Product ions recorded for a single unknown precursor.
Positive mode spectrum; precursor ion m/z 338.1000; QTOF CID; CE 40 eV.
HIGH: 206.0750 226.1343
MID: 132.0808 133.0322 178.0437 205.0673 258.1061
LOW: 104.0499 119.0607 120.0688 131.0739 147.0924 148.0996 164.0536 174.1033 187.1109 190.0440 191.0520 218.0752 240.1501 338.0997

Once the [M+H]+ adduct is accounted for, M = 338.1000 - 1.0073 = 337.0927 Da.
Note: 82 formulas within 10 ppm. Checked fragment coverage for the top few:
C10H14F3N7OS -1.6 ppm, 98%
C13H24NO3PS2 -2.4 ppm, 93%
C15H19N3O2S2 +2.5 ppm, 100%
C13H21FNO4PS +4.2 ppm, 98%
Result: C15H19N3O2S2 (+2.5 ppm, RDBE 8). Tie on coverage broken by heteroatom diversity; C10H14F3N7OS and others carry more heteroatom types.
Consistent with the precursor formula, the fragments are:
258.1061 C14H16N3S+, loss of CH4O2S
218.0752 C11H12N3S+, loss of C4H8O2S
206.0750 C10H12N3S+, loss of C5H8O2S
178.0437 C8H8N3S+, loss of C7H12O2S
133.0322 C5H9O2S+, loss of C10H11N3S
Each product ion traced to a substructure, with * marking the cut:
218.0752 *CSc1nnc(-c2ccc(CC)cc2)[nH]1
206.0750 *Sc1nnc(-c2ccc(CC)cc2)[nH]1
178.0437 *Sc1nnc(-c2ccc(*)cc2)[nH]1
133.0322 *CC1(C)CS(=O)(=O)C1
Answer: C15H19N3O2S2, O=S1(=O)CC(C)(CSc2nnc(-c3ccc(CC)cc3)[nH]2)C1
